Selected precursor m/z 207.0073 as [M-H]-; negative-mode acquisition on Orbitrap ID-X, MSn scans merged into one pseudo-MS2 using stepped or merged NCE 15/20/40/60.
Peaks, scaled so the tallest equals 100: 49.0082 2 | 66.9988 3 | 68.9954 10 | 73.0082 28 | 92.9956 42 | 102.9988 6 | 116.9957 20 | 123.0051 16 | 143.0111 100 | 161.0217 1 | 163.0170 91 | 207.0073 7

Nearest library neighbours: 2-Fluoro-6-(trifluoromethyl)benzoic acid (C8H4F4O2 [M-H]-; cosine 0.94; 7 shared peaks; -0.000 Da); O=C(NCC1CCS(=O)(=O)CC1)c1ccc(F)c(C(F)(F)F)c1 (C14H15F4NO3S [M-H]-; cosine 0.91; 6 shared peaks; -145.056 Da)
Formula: C8H4F4O2
Interpreted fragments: 163.0170 C7H3F4-, 143.0111 C7H2F3-, 73.0082 C6H-
Structure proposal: O=C(O)c1ccc(F)cc1C(F)(F)F
